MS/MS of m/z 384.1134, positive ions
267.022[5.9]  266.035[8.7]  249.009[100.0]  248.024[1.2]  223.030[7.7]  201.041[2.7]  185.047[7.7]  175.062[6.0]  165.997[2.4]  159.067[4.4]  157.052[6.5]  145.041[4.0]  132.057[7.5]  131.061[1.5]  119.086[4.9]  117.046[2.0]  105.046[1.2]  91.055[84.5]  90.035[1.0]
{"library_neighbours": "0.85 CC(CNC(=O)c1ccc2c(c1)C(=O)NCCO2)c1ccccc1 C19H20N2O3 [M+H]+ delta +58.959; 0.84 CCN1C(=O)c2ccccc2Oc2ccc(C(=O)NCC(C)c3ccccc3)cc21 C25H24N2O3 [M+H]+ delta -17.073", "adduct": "[M+H]+", "formula": "C18H17N5O3S", "fragments": "249.009 C9H5N4O3S+, 185.047 C9H5N4O+, 157.052 C8H5N4+, 119.086 C9H11+, 91.055 C7H7+", "diagnostic_ions": "91.055 = benzyl/tropylium", "smiles": "O=S1(=O)Nc2nc(C(=O)NCC(C)c3ccccc3)nn2-c2ccccc21", "instrument": "Bruker timsTOF Pro 2", "collision_energy": "40 eV", "ccs": "189.9"}
